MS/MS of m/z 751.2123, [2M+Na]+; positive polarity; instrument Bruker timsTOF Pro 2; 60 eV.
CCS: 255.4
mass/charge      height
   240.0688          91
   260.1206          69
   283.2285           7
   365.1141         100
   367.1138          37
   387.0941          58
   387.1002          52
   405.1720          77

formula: C17H18ClFN4O2
